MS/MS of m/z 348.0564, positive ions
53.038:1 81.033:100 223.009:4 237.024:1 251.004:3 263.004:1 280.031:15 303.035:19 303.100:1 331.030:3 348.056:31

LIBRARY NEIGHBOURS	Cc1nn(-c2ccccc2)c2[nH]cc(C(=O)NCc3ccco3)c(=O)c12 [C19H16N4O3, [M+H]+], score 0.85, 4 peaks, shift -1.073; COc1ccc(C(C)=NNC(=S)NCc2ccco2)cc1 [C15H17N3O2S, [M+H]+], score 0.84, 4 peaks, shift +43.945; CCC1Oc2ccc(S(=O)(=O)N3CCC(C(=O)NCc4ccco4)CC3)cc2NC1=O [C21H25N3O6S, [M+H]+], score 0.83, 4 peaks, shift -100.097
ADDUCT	[M+H]+
CANDIDATE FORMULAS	C16H14ClN3O2S (-1.2 ppm), C12H12F3N5S2 (+1.4 ppm), C9H13F4N5OS2 (-1.8 ppm), C13H12ClF2N3O4 (+2.0 ppm), C9H17Cl2FN5O2P (+3.0 ppm); 53 CHNOPSFCl formulas within 5 ppm
FORMULA	C16H14ClN3O2S
FRAGMENTS	280.031 C12H11ClN3OS+; 223.009 C10H8ClN2S+; 81.033 C5H5O+
SMILES	O=C(Cc1csc(Nc2cccc(Cl)c2)n1)NCc1ccco1
INSTRUMENT	Orbitrap ID-X
COLLISION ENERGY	20% (normalized)
